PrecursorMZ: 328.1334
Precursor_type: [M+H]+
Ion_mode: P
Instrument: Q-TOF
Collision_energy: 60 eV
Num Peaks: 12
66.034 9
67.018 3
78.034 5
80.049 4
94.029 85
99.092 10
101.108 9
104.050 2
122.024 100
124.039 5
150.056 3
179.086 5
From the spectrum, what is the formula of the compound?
C14H21N3O4S
What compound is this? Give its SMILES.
CCOc1ncccc1C(=O)N1CCCN(S(C)(=O)=O)CC1
